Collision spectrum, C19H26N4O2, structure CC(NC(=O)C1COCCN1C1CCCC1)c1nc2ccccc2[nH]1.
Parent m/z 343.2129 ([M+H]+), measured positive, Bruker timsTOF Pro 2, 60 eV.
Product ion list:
Mass:
86.0605 145.0764 154.1229 92.0498 119.0609 69.0700
Rel. Int.:
100.0 55.5 25.1 10.7 4.4 3.8
assignment:
[C4H8NO+] [C9H9N2+] [C9H16NO+] [C6H6N+] [C7H7N2+] [C5H9+]
